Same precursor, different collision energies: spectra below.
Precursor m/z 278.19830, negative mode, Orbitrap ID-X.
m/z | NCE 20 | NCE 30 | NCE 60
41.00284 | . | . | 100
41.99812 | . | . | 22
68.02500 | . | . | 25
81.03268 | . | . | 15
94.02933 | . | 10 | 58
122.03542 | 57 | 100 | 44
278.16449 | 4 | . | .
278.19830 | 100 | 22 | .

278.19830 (C14H24N5O-) rules the low-energy spectrum, and 41.00284 (C2HO-) rules the high-energy one.
Question: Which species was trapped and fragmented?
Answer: [M-H]-
Question: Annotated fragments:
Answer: 122.03542 C5H4N3O-, 94.02933 C5H4NO-, 81.03268 C3H3N3-, 68.02500 C2H2N3-, 41.99812 CNO-, 41.00284 C2HO-
Question: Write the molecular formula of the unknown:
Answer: C14H25N5O
Question: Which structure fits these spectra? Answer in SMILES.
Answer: C(C)(C)CC1CN(C)CCN1C(=O)CCc1cn[nH]n1
